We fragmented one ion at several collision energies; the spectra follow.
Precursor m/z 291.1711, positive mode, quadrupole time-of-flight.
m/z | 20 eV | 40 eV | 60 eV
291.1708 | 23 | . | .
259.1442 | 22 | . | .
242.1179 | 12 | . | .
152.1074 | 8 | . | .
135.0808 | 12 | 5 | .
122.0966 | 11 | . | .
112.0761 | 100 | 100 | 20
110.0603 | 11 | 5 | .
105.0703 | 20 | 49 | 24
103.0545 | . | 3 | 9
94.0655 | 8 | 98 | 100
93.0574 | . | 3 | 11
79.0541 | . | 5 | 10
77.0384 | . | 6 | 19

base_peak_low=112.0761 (C6H10NO+); base_peak_high=94.0655 (C6H8N+)
ADDUCT: [M+H]+
FORMULA: C16H22N2O3
SMILES: c1(CNC(=O)C2CC3OCCC3N2)cccc(COC)c1
